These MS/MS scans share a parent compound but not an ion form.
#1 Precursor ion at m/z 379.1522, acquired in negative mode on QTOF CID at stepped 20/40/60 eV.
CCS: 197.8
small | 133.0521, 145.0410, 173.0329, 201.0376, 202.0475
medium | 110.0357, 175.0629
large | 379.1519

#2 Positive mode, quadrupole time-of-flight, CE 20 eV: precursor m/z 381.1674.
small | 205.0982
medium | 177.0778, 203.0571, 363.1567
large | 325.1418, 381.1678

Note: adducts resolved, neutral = 380.1595 from 379.1522 as [M-H]-, 380.1601 from 381.1674 as [M+H]+.
formula: C19H20N6O3
fragments: from the [M-H]- precursor, 175.0629 C8H7N4O-
smiles: CCC(=O)Nc1ccc(C)c(NC(=O)c2cnn(-c3ccc(=O)[nH]n3)c2C)c1
name: 5-methyl-N-(2-methyl-5-propanamidophenyl)-1-(6-oxo-1,6-dihydropyridazin-3-yl)-1H-pyrazole-4-carboxamide
